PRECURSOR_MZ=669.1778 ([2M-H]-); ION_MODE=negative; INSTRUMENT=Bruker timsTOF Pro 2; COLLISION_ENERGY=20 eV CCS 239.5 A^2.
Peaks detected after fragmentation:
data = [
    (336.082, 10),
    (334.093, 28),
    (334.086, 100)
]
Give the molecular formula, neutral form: C15H17N3O4S
From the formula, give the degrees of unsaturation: 9
